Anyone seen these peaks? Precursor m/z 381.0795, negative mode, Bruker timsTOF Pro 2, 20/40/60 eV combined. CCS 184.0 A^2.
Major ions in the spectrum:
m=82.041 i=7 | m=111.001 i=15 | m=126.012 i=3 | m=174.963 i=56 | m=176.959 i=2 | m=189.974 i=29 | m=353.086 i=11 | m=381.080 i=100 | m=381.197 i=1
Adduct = [M-H]-
Formula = C16H19ClN4O3S
Smiles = CCn1nccc1N1CCCC(NS(=O)(=O)c2cccc(Cl)c2)C1=O
